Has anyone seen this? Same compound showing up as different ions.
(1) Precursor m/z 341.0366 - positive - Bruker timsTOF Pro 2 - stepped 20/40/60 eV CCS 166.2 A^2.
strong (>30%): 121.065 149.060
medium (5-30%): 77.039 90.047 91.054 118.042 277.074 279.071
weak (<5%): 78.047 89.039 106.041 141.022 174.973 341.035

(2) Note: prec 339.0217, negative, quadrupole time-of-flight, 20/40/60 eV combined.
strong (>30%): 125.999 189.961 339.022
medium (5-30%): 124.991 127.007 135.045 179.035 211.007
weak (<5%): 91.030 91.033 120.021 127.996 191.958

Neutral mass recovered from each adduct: 340.0293 from 341.0366 as [M+H]+, 340.0290 from 339.0217 as [M-H]-.
Formula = C14H13ClN2O4S
Fragments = from the [M+H]+ precursor, 149.060 C9H9O2+; 121.065 C8H9O+; 91.054 C7H7+; 90.047 C7H6+; 77.039 C6H5+
Smiles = COC(=O)c1ccc(CS(=O)(=O)Nc2ncccc2Cl)cc1
